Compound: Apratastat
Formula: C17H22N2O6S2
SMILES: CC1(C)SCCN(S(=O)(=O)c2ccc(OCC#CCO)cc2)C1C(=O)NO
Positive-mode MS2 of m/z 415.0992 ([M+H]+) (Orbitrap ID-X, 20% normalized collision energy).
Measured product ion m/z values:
strong (>30%): 119.0850 [C9H11+] 129.0602 [C6H11NS+]
medium (5-30%): 354.0826 [C16H20NO4S2+]
weak (<5%): 128.0524 [C6H10NS+] 130.0680 [C6H12NS+] 135.0800 [C9H11O+] 225.0215 [C10H9O4S+]
